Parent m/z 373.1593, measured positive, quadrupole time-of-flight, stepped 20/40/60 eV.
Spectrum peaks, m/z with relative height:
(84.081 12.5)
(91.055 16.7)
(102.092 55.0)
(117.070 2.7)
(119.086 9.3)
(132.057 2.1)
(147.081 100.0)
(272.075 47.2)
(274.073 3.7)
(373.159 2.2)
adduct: [M+H]+
neutral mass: 372.1508
formula: C20H24N2O3S
rdbe: 10
groups: amide, alcohol, benzene ring, piperidine, thiophene
smiles: CC(C)c1ccc(C(=O)Nc2sccc2C(=O)N2CCC(O)CC2)cc1
